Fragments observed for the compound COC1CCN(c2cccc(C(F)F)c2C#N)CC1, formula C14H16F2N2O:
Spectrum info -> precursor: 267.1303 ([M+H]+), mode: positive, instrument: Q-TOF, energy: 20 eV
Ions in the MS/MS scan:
[181.0580,28]; [195.0928,2]; [215.0988,4]; [218.0788,3]; [235.1049,80]; [267.1309,100]
Collision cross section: 157.1
